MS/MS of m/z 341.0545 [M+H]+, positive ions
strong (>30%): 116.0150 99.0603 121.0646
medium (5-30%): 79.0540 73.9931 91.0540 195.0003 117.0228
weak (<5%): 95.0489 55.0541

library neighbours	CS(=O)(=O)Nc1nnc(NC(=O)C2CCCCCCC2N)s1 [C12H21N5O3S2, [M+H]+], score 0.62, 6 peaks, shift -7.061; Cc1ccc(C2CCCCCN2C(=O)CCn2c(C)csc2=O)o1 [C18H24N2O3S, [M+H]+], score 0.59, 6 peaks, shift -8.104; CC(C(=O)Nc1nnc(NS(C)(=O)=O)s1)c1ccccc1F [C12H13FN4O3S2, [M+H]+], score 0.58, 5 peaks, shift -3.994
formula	C10H14F2N4O3S2
smiles	CS(=O)(=O)Nc1nnc(NC(=O)C2CCCC(F)(F)C2)s1
instrument	Orbitrap ID-X
collision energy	NCE 60%
